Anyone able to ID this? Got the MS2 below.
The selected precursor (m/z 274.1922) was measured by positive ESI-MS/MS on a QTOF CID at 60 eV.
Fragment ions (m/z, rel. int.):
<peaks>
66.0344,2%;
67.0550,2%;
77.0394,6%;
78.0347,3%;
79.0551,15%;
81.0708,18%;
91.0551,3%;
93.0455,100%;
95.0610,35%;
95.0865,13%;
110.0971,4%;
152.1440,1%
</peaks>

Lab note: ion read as [M+H]+, so M = 274.1922 - 1.0073 = 273.1849 Da.
Exam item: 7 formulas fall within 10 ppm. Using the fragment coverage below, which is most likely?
C13H24FN3O2 -1.2 ppm, 100%
C16H23N3O +3.0 ppm, 100%
C14H28NO2P -3.1 ppm, 95%
C9H20FN9 +8.6 ppm, 99%
Fragment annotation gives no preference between C16H23N3O and C13H24FN3O2; C16H23N3O is the formula (+3.0 ppm, RDBE 7).
Diagnostic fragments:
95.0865 C7H11+, loss of C9H13N3O
95.0610 C5H7N2+, loss of C11H17NO
93.0455 C5H5N2+, loss of C11H19NO
81.0708 C6H9+, loss of C10H15N3O
79.0551 C6H7+, loss of C10H17N3O
Substructures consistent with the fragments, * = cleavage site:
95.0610 *c1ccnc(C)n1
93.0455 *c1ccnc(C)n1
81.0708 *C1CCCCC1*
79.0551 *C1CCCCC1*
Best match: C12CCCCC1C(C)CCN2C(=O)c1ccnc(C)n1 [C16H23N3O]
